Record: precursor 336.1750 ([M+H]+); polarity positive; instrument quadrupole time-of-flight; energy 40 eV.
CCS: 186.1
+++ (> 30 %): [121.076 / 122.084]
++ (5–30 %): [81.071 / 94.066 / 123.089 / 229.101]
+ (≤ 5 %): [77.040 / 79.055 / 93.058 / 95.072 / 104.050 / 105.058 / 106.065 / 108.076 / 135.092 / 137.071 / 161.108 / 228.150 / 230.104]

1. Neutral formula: C17H25N3O2S
2. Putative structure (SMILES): CCCS(=O)(=O)Nc1cccc(NC2CCCC(C#N)C2)c1C
